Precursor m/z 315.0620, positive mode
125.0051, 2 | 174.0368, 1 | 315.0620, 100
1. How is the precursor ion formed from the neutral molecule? [M+H]+
2. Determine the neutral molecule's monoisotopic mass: 314.0548
3. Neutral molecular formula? C16H14N2OS2
4. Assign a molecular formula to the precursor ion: C16H15N2OS2+
5. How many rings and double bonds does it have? 11
6. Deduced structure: c1c(CNC(=O)c2ccc(C)s2)cncc1-c1cccs1
7. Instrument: Orbitrap ID-X
8. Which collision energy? NCE 20
